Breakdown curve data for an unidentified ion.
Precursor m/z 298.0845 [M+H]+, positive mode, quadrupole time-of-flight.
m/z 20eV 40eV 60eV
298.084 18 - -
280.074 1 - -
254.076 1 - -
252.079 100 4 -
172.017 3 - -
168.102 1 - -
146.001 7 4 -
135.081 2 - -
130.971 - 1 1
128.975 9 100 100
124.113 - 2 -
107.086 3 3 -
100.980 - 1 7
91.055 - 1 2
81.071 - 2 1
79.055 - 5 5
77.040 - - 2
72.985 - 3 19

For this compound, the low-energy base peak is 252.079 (C13H15ClNO2+) and the high-energy base peak is 128.975 (C5H2ClO2+).
FRAGMENTS: 252.079 C13H15ClNO2+; 128.975 C5H2ClO2+; 72.985 C3H2Cl+
FORMULA: C14H16ClNO4
SMILES: O=C(O)C1CC2CCCCC2N1C(=O)c1ccc(Cl)o1
NAME: 1-(5-chlorofuran-2-carbonyl)-octahydro-1H-indole-2-carboxylic acid
